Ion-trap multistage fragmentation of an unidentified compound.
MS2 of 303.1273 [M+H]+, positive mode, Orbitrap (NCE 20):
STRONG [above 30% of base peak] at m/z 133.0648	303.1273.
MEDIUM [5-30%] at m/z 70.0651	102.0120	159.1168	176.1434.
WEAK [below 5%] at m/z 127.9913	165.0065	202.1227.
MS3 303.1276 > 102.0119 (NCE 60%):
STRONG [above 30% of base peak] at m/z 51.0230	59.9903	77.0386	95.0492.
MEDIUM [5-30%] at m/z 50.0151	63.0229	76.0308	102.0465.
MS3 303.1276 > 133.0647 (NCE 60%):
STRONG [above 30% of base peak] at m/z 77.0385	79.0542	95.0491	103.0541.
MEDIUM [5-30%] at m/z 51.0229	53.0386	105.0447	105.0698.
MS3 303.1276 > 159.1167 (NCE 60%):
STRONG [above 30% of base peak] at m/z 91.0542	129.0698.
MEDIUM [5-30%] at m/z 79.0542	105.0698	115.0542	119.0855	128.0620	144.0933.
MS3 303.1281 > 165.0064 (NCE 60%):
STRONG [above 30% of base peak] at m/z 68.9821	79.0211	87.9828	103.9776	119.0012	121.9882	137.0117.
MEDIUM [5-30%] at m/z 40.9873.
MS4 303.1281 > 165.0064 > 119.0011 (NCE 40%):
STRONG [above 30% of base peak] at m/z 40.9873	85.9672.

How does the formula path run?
C15H19N4OS+ -(C13H15NO)-> C2H4N3S+
C15H19N4OS+ -(C3H4N4OS)-> C12H15+
{"formula": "C15H18N4OS", "smiles": "Cc1ccc(C)c(C2CCCN2C(=O)Nc2cnns2)c1"}
